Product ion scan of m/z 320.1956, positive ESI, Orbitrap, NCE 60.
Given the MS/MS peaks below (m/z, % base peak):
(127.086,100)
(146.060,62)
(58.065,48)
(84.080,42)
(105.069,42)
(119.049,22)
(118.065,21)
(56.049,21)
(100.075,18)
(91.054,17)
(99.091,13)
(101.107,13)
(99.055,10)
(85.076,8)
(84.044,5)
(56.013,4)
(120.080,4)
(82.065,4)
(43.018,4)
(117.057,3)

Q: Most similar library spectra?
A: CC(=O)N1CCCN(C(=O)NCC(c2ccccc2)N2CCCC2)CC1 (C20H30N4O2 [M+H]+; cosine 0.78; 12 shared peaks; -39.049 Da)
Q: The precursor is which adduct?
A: [M+H]+
Q: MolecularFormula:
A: C17H25N3O3
Q: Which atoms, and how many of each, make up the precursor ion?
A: C17H26N3O3+
Q: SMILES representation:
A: O(C)Cc1ccccc1CNC(=O)N1CCCN(C(C)=O)CC1
